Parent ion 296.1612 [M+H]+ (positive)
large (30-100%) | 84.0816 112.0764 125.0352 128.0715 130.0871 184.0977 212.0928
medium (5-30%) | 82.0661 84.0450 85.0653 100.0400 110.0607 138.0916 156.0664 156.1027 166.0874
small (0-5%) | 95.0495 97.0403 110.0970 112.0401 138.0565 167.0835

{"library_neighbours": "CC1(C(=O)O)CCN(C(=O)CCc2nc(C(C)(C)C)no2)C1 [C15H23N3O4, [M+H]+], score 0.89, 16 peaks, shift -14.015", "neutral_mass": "295.1532", "formula": "C14H21N3O4", "precursor_ion": "C14H22N3O4+", "fragments": "184.0977 C9H14NO3+; 128.0715 C6H10NO2+; 84.0816 C5H10N+", "smiles": "C1(C)(C(=O)O)CCN(C(=O)CCc2nc(C(C)C)no2)C1", "instrument": "Bruker timsTOF Pro 2", "collision_energy": "40 eV", "ccs": "170.9"}
